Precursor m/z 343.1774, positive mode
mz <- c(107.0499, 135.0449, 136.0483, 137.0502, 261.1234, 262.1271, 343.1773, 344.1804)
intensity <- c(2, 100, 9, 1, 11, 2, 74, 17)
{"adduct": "[M+H]+", "formula": "C18H22N4O3", "fragments": "135.0449 C8H7O2+", "rdbe": "10", "groups": "amide, methoxy, benzene ring", "smiles": "COc1cccc(C(=O)N2CCCN(c3nc(C4CC4)no3)CC2)c1", "instrument": "Bruker timsTOF Pro 2", "collision_energy": "20 eV", "ccs": "175.6"}
